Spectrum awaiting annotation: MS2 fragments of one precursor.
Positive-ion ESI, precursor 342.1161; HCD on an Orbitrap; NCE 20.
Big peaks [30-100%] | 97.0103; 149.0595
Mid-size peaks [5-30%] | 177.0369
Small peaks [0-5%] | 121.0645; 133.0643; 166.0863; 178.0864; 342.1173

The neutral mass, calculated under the [M+H]+ assumption, is 342.1161 - 1.0073 = 341.1088 Da.
There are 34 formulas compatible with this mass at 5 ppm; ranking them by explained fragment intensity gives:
C19H19NO3S +0.8 ppm, 100%
C9H17F2N7O3S +1.9 ppm, 100%
C16H20FNO4S -2.6 ppm, 100%
C14H20ClN5OS +3.3 ppm, 100%
Tie-break: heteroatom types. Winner C19H19NO3S (+0.8 ppm, RDBE 11); runner-up C9H17F2N7O3S needs more element kinds.
What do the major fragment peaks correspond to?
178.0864 C10H12NO2+, loss of C9H8OS
177.0369 C10H9OS+, loss of C9H11NO2
166.0863 C9H12NO2+, loss of C10H8OS
149.0595 C9H9O2+, loss of C10H11NOS
121.0645 C8H9O+, loss of C11H11NO2S
97.0103 C5H5S+, loss of C14H15NO3
These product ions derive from c1(CN(Cc2ccoc2)C(=O)c2ccccc2OCC)cccs1, molecular formula C19H19NO3S.
